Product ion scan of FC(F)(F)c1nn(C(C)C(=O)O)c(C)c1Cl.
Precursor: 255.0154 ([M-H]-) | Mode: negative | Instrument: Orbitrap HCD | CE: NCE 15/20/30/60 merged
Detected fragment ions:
68.9953, 20; 182.9935, 100; 211.0245, 98; 255.0143, 17
